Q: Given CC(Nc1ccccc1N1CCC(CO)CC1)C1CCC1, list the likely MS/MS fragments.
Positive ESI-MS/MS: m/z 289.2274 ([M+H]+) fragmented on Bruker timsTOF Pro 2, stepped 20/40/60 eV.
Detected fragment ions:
30-100%: 207.150 [C12H19N2O+] / 289.229 [C18H29N2O+]
5-30%: 119.061 [C7H7N2+] / 121.077 [C7H9N2+] / 205.134 [C12H17N2O+] / 206.142 [C12H18N2O+]
0-5%: 83.086 [C6H11+] / 189.140 [C12H17N2+]
